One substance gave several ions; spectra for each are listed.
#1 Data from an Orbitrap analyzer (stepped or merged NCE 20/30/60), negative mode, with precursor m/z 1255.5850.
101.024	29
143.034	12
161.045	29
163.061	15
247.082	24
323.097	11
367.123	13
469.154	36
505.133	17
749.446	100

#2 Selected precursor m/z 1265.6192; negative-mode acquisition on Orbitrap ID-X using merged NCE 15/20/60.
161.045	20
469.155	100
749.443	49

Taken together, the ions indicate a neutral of 1220.6156 from 1255.5850 as [M+Cl]-, 1220.6210 from 1265.6192 as [M+HCOO]-.
1. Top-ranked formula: C59H96O26
2. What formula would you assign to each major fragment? from the [M+Cl]- precursor, 469.154 C18H29O14-; 247.082 C10H15O7-; 163.061 C6H11O5-; 161.045 C6H9O5-; 101.024 C4H5O3-
3. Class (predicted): Prenol lipids / Terpene glycosides
4. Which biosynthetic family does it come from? Terpenoids > Triterpenoids
5. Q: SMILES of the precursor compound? C=C(C)C1CCC2(C(=O)OC3OC(COC4OC(CO)C(OC5OC(C)C(O)C(O)C5O)C(O)C4O)C(O)C(O)C3O)CCC3(C)C(CCC4C5(C)CCC(OC6OCC(O)C(O)C6OC6OC(C)C(O)C(O)C6O)C(C)(CO)C5CCC43C)C12
6. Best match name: Anemoside B4
7. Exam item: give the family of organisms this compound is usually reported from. Ranunculaceae
